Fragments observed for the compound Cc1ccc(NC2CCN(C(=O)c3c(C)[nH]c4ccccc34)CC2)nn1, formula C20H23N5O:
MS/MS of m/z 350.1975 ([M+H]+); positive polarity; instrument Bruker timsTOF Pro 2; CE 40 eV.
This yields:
# large, > 30 %
158.0606
# medium, 5–30 %
193.1456, 130.0657, 110.0717, 84.0810
# small, ≤ 5 %
176.1184, 82.0651
CCS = 184.2
